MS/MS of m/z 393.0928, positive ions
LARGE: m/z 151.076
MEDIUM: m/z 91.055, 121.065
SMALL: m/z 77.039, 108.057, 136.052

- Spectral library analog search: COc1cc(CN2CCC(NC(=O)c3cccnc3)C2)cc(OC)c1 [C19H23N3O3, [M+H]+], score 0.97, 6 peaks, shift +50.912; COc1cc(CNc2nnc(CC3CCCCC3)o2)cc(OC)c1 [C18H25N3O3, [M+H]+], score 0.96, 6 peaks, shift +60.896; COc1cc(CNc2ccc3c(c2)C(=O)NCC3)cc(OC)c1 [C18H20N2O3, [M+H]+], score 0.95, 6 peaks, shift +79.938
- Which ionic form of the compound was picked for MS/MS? [M+H]+
- Neutral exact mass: 392.0848
- Composition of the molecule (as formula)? C17H21BrN4O2
- Which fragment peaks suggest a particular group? 91.055 = benzyl/tropylium, 77.039 = phenyl
- Any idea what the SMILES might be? COc1cc(CN2CCC(Nc3ncncc3Br)C2)cc(OC)c1
- MS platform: Bruker timsTOF Pro 2
- Which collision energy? 40 eV
- CCS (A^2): 186.0
